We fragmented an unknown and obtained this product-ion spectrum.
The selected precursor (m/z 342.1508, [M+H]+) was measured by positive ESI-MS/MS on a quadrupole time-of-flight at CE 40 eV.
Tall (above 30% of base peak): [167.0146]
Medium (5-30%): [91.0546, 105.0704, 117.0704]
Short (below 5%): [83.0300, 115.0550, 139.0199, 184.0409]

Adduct [M+H]+ -> M = 342.1508 - 1.0073 = 341.1435 Da
Taking C20H20FNO3 from the 49 candidates at 10 ppm (+2.4 ppm error, RDBE 11).
Candidate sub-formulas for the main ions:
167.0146 C8H4FO3+, loss of C12H17N
117.0704 C9H9+, loss of C11H12FNO3
105.0704 C8H9+, loss of C12H12FNO3
91.0546 C7H7+, loss of C13H14FNO3
Cleavage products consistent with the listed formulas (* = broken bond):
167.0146 *C(=O)c1ccc(C(=O)O)cc1F
105.0704 *C(*)(C)c1ccccc1
The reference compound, c1(F)cc(C(=O)O)ccc1C(=O)N1CCCC(C)(c2ccccc2)C1, has the formula C20H20FNO3.
